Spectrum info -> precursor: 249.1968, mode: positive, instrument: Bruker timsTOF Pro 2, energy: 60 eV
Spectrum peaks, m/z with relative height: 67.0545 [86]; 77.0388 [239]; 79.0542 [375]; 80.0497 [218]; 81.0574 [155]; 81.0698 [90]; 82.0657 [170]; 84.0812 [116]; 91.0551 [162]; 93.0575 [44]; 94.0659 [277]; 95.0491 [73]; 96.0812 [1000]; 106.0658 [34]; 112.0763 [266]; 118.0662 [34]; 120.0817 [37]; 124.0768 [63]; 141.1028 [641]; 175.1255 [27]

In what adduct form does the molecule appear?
[M+H]+
Empirical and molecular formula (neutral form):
C15H24N2O
What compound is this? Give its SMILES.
O=C(NC1(C2CCC2)CCC1)C12CCN(CC1)C2
